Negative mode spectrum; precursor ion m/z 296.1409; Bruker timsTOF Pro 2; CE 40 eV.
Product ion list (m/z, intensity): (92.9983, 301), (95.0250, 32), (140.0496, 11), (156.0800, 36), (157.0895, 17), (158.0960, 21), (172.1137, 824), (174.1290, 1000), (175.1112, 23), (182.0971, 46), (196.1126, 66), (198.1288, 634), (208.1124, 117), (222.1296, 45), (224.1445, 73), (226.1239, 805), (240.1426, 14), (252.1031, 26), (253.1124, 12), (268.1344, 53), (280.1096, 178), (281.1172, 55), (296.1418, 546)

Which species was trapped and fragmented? [M-H]-. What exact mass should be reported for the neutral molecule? 297.1477. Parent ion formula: C17H18N3O2-. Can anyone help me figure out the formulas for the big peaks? 280.1096 C16H14N3O2-; 174.1290 C12H16N-; 172.1137 C12H14N-. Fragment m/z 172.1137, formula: C12H14N-. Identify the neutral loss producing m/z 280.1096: CH4. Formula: C17H19N3O2. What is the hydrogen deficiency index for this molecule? 10. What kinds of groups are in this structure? amide, benzene ring. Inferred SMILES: CC(C)(C)c1ccc2c(c1)CCN2C(=O)c1ccc(=O)[nH]n1.
